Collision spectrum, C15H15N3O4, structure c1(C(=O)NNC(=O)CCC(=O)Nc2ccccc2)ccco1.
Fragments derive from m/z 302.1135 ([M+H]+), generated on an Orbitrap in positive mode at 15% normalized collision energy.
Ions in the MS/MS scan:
      m/e   rel_int
===================
   95.013        17
  176.071       100
  209.056        31
  284.103         2
